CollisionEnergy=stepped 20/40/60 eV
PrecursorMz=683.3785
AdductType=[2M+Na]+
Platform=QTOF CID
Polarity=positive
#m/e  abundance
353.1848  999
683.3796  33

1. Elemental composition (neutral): C19H26N2O3
2. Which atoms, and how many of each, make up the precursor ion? C38H52N4NaO6+
